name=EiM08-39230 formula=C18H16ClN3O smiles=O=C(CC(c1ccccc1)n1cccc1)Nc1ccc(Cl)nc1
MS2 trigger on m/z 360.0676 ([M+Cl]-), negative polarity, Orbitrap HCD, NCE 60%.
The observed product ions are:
mass/charge,rel_int
66.0343,100
127.0061,34
257.0478,7
